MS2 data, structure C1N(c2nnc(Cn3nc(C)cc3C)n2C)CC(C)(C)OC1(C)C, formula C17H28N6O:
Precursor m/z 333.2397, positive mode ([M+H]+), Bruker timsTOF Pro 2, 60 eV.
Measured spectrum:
strong (>30%): 109.076
medium (5-30%): 82.065 97.064 97.076 110.074 111.067 124.087 134.072 137.083 149.084 151.099 163.098 218.141 232.156 245.151 259.167
Collision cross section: 184.1
